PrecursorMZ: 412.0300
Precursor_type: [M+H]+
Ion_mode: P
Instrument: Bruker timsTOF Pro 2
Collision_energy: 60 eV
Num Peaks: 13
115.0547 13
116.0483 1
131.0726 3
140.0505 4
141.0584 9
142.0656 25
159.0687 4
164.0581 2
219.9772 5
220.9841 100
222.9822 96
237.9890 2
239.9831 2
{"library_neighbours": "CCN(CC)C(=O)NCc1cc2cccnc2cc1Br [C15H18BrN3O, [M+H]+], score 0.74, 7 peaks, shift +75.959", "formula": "C19H14BrN3O3", "precursor_ion": "C19H15BrN3O3+", "fragments": "220.9841 C10H8BrN+, 219.9772 C10H7BrN+, 142.0656 C10H8N+, 141.0584 C10H7N+, 140.0505 C10H6N+", "smiles": "Cc1cc(C(=O)Nc2ccc3c(c2)oc(=O)n3C)c2cc(Br)ccc2n1"}
